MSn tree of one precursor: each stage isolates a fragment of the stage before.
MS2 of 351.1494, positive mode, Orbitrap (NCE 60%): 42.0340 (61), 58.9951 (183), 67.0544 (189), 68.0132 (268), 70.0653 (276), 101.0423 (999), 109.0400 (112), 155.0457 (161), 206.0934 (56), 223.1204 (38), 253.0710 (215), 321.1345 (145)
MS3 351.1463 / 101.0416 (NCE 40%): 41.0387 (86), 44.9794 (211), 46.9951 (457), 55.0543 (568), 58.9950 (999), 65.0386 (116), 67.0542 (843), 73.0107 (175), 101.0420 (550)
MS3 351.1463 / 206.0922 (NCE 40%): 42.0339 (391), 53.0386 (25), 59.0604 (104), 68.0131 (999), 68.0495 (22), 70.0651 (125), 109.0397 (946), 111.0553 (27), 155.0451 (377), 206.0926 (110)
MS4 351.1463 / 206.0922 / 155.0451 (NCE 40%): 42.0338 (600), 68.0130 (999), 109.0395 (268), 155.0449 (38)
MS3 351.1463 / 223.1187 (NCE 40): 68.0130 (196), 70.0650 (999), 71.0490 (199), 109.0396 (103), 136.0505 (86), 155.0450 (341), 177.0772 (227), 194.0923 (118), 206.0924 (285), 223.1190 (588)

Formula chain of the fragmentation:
C16H23N4O3S+, minus C11H14N4O3 gives C5H9S+
C16H23N4O3S+, minus C6H11NOS gives C10H12N3O2+
C16H23N4O3S+, minus C6H8OS gives C10H15N4O2+
Ion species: [M+H]+. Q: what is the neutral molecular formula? C16H22N4O3S. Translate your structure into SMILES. Cc1nc(C(=O)N2CCC(NC(=O)C3CCCSC3)C2)cc(=O)[nH]1.
